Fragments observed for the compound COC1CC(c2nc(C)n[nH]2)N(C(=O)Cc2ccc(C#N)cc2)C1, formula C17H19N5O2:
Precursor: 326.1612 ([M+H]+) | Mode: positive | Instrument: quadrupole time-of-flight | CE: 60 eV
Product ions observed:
strong (>30%): 84.0568 [C3H6N3+] 116.0502 [C8H6N+] 134.0723 [C7H8N3+]
medium (5-30%): 78.0350 [C5H4N+] 89.0397 [C7H5+] 93.0455 [C5H5N2+] 110.0722 [C5H8N3+]
Ion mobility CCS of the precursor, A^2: 182.4
